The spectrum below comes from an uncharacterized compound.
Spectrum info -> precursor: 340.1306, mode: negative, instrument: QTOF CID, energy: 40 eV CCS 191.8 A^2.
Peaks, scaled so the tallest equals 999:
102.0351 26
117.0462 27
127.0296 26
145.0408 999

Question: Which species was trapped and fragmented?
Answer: [M-H]-
Question: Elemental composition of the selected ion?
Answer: C18H18N3O4-
Question: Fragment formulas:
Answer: 145.0408 C8H5N2O-
Question: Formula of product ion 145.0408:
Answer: C8H5N2O-
Question: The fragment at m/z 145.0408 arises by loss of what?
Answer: C10H13NO3
Question: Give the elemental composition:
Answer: C18H19N3O4
Question: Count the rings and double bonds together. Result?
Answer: 11
Question: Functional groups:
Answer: amide, methoxy, benzene ring, furan
Question: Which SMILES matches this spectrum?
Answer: CCc1ccc(C(COC)NC(=O)c2n[nH]c(=O)c3ccccc23)o1
